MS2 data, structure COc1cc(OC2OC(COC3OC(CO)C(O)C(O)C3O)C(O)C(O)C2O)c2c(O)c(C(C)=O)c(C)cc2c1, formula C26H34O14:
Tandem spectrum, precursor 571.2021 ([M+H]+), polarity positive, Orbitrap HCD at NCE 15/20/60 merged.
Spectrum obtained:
strong (>30%): 229.0858 [C14H13O3+] 247.0964 [C14H15O4+] 289.1070 [C16H17O5+]
medium (5-30%): 69.0331 [C4H5O+] 85.0281 [C4H5O2+] 143.1065 145.0494 [C6H9O4+] 201.0908 [C13H13O2+] 205.0858 [C12H13O3+] 214.0623 [C13H10O3+] 241.0858 [C15H13O3+] 253.0858 [C16H13O3+] 259.0963 [C15H15O4+] 267.1015 [C17H15O3+] 271.0966 [C16H15O4+] 313.1070 [C18H17O5+] 355.1169 [C20H19O6+] 373.1277 [C20H21O7+] 391.1382 [C20H23O8+] 409.1487 [C20H25O9+]
